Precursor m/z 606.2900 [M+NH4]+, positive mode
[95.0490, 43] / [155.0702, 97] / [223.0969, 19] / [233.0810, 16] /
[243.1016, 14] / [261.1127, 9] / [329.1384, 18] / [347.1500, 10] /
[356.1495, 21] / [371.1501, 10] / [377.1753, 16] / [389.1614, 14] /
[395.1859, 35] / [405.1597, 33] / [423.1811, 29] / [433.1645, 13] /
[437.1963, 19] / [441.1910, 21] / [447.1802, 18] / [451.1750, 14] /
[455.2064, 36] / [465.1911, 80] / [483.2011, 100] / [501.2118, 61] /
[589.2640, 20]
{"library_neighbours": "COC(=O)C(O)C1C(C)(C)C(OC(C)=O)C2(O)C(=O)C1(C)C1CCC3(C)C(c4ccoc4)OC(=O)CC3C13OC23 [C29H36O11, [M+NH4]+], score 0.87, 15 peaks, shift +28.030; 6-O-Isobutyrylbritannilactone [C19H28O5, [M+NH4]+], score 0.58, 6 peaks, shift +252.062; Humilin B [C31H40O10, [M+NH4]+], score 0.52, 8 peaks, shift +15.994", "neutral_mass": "588.2571", "candidate_formulas": "C23H35F3N10O3S (-0.8 ppm), C29H46Cl2N2O4S (+1.1 ppm), C31H40O11 (-1.5 ppm), C33H34F2N4O4 (+2.3 ppm), C22H40ClF3N8O3S (-3.9 ppm); 269 CHNOPSFCl formulas within 5 ppm", "formula": "C31H40O11", "fragments": "483.2011 C27H31O8+, 465.1911 C27H29O7+, 155.0702 C8H11O3+", "class": "Prenol lipids / Triterpenoids", "np_class": "Terpenoids > Triterpenoids", "groups": "ester, lactone, ketone, alcohol, methoxy, furan, epoxide", "smiles": "COC(=O)C(O)C1C(C)(C)C(OC(=O)C(C)C)C2(O)C(=O)C1(C)C1CCC3(C)C(c4ccoc4)OC(=O)CC3C13OC23", "instrument": "Orbitrap ID-X", "collision_energy": "NCE 15%"}
